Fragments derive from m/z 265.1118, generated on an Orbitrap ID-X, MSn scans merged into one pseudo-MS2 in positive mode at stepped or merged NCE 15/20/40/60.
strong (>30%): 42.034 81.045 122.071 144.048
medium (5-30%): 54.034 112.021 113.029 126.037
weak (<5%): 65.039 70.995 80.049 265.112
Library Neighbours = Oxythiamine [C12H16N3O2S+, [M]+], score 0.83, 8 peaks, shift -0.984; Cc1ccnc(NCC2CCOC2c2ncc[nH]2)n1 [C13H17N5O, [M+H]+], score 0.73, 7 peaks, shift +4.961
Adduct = [M]+
Formula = C12H17N4OS+
Fragments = 144.048 C6H10NOS+, 126.037 C6H8NS+, 122.071 C6H8N3+, 113.029 C5H7NS+, 112.021 C5H6NS+
Class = Diazines / Pyrimidines and pyrimidine derivatives
Np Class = Alkaloids > Nicotinic acid alkaloids > Pyridine alkaloids
Smiles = Cc1ncc(C[n+]2csc(CCO)c2C)c(N)n1
Name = thiamine
Reported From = Escherichia coli, Homo sapiens and others
